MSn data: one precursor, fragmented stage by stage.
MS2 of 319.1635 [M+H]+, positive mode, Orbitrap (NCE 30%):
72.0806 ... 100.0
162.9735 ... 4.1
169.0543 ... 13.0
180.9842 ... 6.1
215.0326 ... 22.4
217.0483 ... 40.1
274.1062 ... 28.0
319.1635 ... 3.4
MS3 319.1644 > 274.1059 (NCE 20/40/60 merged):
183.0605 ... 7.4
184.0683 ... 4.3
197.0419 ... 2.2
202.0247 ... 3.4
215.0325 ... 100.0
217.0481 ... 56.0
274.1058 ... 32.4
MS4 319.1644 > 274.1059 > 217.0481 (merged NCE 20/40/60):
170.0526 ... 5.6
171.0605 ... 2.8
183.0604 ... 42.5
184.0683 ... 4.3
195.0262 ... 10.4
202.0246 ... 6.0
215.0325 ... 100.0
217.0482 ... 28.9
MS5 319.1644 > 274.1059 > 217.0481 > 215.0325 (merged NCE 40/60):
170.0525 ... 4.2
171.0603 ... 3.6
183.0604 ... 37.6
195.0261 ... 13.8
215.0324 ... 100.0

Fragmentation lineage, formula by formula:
C18H24FN2S+ -(C2H7N)-> C16H17FNS+ -(C3H7N)-> C13H10FS+ -(H2)-> C13H8FS+
Formula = C18H23FN2S
Smiles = CN(C)CCN(C)Cc1ccccc1Sc1ccccc1F
Name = N~1~-{2-[(2-fluorophenyl)sulfanyl]benzyl}-N~1~,N~2~,N~2~-trimethyl-1,2-ethanediamine
